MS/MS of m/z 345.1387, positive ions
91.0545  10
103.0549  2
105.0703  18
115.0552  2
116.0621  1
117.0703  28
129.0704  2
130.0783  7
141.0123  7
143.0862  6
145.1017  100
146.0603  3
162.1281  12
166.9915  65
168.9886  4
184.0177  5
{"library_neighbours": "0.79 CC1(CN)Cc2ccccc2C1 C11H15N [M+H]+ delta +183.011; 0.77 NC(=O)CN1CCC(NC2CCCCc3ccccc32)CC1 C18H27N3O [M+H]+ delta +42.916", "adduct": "[M+H]+", "candidate_formulas": "C17H26ClO3P (+1.8 ppm), C17H20N4O2S (+2.1 ppm), C13H25FO7S (+2.7 ppm), C21H22ClFO (-8.4 ppm); 74 CHNOPSFCl formulas within 10 ppm", "formula": "C17H20N4O2S", "smiles": "CCC1Cc2ccccc2CN1C(=O)NCc1nc(C(N)=O)cs1", "instrument": "Bruker timsTOF Pro 2", "collision_energy": "40 eV", "ccs": "184.5"}
